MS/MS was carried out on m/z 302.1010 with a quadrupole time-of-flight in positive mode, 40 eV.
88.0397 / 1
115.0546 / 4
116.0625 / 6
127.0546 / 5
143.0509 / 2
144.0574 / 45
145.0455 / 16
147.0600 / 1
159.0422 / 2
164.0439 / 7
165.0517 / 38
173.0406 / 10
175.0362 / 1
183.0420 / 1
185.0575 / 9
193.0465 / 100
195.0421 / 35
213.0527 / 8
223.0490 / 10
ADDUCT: [M+H]+
FORMULA: C14H14F3NO3
NAME: 2-(N-methyl-1-{2-[2-(trifluoromethyl)phenyl]cyclopropyl}formamido)acetic acid
SMILES: CN(CC(=O)O)C(=O)C1CC1c1ccccc1C(F)(F)F
